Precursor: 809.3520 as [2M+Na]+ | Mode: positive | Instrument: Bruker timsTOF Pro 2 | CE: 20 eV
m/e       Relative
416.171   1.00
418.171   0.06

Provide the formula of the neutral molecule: C20H28ClN3O3. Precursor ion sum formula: C40H56Cl2N6NaO6+. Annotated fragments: 416.171 C20H28ClN3NaO3+.
